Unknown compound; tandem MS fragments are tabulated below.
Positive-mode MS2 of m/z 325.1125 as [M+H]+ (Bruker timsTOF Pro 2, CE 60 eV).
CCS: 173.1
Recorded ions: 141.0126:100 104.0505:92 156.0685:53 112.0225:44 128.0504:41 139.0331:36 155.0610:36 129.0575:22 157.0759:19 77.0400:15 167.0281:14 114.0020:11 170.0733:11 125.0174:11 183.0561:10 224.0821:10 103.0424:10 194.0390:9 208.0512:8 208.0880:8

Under [M+H]+, neutral M equals 325.1125 - 1.0073 = 324.1052 Da.
63 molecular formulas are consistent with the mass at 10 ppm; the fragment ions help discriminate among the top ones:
C14H17FN4O2S -1.2 ppm, 95%
C17H16N4OS +2.3 ppm, 97%
C15H21N2O2PS -2.8 ppm, 97%
Result: C17H16N4OS (+2.3 ppm, RDBE 12). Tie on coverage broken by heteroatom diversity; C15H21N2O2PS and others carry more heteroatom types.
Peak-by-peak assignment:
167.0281 C7H7N2OS+, loss of C10H10N2
157.0759 C10H9N2+, loss of C7H8N2OS
156.0685 C10H8N2+, loss of C7H9N2OS
155.0610 C10H7N2+, loss of C7H10N2OS
141.0126 C5H5N2OS+, loss of C12H12N2
139.0331 C6H7N2S+, loss of C11H10N2O
125.0174 C5H5N2S+, loss of C12H12N2O
112.0225 C5H6NS+, loss of C12H11N3O
77.0400 C6H5+, loss of C11H12N4OS; phenyl
Candidate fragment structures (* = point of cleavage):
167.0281 *C(=O)N(CC)c1nc(C)cs1
157.0759 *c1cnc(-c2ccccc2)nc1
156.0685 *c1cnc(-c2ccccc2)nc1
155.0610 *c1cnc(-c2ccccc2)nc1
Assigned: N-ethyl-N-(4-methyl-1,3-thiazol-2-yl)-2-phenylpyrimidine-5-carboxamide / C17H16N4OS / CCN(C(=O)c1cnc(-c2ccccc2)nc1)c1nc(C)cs1
